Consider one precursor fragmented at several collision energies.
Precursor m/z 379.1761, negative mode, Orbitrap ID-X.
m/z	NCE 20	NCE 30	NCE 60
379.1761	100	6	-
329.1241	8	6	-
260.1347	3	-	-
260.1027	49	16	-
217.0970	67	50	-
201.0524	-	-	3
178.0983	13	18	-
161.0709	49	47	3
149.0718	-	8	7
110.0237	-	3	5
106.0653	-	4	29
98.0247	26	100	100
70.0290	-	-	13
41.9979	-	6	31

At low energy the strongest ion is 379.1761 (C21H23N4O3-), but at high energy 98.0247 (C4H4NO2-) outgrows it.
Which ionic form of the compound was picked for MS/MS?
[M-H]-
Annotated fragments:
260.1027 C13H14N3O3-, 217.0970 C12H13N2O2-, 178.0983 C9H12N3O-, 161.0709 C9H9N2O-, 106.0653 C7H8N-, 98.0247 C4H4NO2-, 70.0290 C3H4NO-, 41.9979 CNO-
What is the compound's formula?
C21H24N4O3
In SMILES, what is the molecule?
O=C(CCNC(=O)C1CC(=O)N(Cc2ccccc2)C1)NCc1cccnc1
